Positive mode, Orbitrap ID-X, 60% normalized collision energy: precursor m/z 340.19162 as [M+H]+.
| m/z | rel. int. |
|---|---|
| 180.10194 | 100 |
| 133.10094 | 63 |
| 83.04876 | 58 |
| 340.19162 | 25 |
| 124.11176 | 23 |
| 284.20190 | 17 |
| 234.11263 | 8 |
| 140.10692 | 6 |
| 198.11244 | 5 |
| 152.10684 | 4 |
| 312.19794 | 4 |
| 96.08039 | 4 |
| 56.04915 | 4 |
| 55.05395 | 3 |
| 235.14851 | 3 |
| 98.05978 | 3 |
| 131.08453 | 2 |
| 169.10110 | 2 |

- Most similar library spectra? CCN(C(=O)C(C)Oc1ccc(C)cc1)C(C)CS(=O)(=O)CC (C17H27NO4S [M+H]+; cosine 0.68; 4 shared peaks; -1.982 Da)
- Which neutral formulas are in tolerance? C21H25NO3 (+2.7 ppm), C11H23F2N7O3 (+3.8 ppm), C11H23F6N5 (-4.2 ppm); 17 CHNOPSFCl formulas within 5 ppm
- Formula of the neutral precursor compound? C21H25NO3
- Canonical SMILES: C1c2c(c(O)c(-c3c(C)cc(C)cc3C)c(=O)n2C)C(=O)CC1(C)C
